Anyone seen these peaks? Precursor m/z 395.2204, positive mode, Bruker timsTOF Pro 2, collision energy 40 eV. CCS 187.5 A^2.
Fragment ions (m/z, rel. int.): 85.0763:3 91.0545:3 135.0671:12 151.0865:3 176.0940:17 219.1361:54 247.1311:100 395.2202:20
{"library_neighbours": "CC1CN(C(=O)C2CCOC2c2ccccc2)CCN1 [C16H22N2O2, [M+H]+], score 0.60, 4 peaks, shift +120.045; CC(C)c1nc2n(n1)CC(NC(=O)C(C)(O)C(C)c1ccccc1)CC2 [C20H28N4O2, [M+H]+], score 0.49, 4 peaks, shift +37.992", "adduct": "[M+H]+", "neutral_mass": "394.2117", "formula": "C21H26N6O2", "smiles": "Cc1nnc2ccc(N3CCN(C(=O)C(C)(O)CCc4ccccc4)CC3)nn12"}
